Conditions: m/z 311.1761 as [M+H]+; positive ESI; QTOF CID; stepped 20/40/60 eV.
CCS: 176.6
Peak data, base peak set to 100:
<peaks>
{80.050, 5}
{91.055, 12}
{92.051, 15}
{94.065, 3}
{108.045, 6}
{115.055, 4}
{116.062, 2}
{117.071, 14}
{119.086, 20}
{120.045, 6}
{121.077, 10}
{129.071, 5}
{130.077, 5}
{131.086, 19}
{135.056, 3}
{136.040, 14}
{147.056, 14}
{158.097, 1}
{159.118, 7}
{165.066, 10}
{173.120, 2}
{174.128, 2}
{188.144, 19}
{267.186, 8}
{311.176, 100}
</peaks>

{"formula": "C19H22N2O2", "smiles": "OC(=O)c1cccnc1CN1CCC(c2ccc(CC)cc2)C1"}
